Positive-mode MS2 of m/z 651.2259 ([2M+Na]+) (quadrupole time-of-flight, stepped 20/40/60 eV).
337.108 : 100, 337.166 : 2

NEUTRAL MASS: 314.1179
FORMULA: C16H15FN4O2
